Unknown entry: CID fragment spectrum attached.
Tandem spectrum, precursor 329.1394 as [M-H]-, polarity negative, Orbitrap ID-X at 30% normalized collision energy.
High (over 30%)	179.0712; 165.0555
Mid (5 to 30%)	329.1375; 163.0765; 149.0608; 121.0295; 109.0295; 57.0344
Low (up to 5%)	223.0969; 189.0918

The [M-H]- assignment implies a neutral mass of 329.1394 + 1.0073 = 330.1467 Da.
Even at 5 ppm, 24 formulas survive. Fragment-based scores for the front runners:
C19H22O5 -0.1 ppm, 100%
C17H24F2O2S +0.5 ppm, 100%
C12H22N6O3S -2.2 ppm, 100%
C16H23FO6 -3.6 ppm, 100%
Coverage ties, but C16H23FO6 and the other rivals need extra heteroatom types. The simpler C19H22O5 is right (-0.1 ppm; RDBE 9).
Formulas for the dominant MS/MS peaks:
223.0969 C12H15O4-, loss of C7H6O
179.0712 C10H11O3-, loss of C9H10O2
165.0555 C9H9O3-, loss of C10H12O2
163.0765 C10H11O2-, loss of C9H10O3
149.0608 C9H9O2-, loss of C10H12O3
121.0295 C7H5O2-, loss of C12H16O3
109.0295 C6H5O2-, loss of C13H16O3
57.0344 C3H5O-, loss of C16H16O4
Solution: (5S)-7-(3,4-dihydroxyphenyl)-5-hydroxy-1-(4-hydroxyphenyl)heptan-3-one (C19H22O5), SMILES C(Cc1ccc(O)c(O)c1)C(O)CC(=O)CCc1ccc(O)cc1.
